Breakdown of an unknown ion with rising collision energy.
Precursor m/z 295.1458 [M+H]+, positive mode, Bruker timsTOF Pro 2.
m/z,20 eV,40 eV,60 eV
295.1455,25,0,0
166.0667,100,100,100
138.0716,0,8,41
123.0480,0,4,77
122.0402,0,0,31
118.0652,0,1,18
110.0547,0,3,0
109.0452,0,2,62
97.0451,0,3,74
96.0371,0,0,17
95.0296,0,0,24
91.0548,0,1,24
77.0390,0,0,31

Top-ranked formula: C15H19FN2O3. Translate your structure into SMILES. C(=O)(O)C1CN(C(=O)c2ccc(N(C)C)cc2F)CC1C.
